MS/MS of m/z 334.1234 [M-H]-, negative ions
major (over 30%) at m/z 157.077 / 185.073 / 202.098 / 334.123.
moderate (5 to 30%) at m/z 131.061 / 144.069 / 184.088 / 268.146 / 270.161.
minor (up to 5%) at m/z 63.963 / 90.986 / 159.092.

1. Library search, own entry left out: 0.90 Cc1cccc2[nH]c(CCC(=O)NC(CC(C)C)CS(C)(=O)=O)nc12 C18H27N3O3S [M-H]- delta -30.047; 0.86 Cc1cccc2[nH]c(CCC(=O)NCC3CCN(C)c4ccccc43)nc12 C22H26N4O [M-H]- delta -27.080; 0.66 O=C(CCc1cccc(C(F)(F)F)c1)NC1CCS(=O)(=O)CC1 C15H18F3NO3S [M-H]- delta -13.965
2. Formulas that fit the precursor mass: C8H23ClFN7O2S (+0.1 ppm), C16H21N3O3S (+0.9 ppm), C13H22FN3O4S (-2.5 ppm), C13H25ClF3NOS (+2.8 ppm), C9H18FN9O2S (+5.5 ppm); 57 CHNOPSFCl formulas within 10 ppm
3. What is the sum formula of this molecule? C16H21N3O3S
4. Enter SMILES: Cc1cccc2[nH]c(CCC(=O)NCC3CCCS3(=O)=O)nc12
5. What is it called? N-[(1,1-dioxo-1lambda6-thiolan-2-yl)methyl]-3-(4-methyl-1H-1,3-benzodiazol-2-yl)propanamide
6. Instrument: Bruker timsTOF Pro 2
7. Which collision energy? 20/40/60 eV combined
8. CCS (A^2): 172.8
